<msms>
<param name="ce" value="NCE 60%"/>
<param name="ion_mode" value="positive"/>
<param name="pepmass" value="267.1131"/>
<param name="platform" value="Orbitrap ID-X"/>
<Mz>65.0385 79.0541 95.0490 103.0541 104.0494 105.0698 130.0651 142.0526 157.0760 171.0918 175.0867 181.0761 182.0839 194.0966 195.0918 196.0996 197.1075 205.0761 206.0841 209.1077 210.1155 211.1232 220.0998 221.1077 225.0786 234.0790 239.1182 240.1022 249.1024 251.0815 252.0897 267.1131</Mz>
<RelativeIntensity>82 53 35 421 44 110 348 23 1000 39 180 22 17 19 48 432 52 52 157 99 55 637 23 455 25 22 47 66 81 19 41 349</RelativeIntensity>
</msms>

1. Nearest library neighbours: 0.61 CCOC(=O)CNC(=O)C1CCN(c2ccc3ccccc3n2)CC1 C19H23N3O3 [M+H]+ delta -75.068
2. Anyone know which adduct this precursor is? [M+H]+
3. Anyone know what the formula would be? C16H14N2O2
4. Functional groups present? phenol; benzene ring
5. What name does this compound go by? Tyrphostin AG1433
6. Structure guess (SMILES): c1c(C)c(C)cc2nc(-c3ccc(O)c(O)c3)cnc12
